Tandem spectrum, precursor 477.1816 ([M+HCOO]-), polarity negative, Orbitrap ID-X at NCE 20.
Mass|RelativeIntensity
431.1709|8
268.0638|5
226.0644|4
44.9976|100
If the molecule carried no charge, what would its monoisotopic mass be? 432.1831
From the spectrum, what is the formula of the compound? C21H28N4O4S
Give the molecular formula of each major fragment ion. 268.0638 C12H14NO4S-
Identify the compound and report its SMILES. n1ccccc1N1CCN(S(=O)(=O)CCCNC(=O)Cc2ccc(OC)cc2)CC1
